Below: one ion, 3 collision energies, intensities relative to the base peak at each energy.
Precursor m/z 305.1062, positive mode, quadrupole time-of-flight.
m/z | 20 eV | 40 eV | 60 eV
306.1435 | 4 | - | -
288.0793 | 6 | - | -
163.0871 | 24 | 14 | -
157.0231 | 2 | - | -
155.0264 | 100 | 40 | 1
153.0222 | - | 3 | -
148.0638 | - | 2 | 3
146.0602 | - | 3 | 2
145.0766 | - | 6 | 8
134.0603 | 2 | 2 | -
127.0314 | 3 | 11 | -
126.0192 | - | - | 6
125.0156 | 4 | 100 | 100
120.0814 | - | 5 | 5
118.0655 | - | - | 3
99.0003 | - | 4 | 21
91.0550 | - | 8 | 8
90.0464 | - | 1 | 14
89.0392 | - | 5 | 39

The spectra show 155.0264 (C8H8ClO+) as the strongest signal at low energy, with 125.0156 (C7H6Cl+) taking its place at high energy.
What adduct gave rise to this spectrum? [M+H]+. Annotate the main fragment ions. 163.0871 C9H11N2O+; 155.0264 C8H8ClO+; 127.0314 C7H8Cl+; 125.0156 C7H6Cl+; 99.0003 C5H4Cl+; 89.0392 C7H5+. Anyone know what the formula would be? C16H17ClN2O2. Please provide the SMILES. COc1ccc(Cl)cc1CNc1cc(C)cc(C(N)=O)c1.
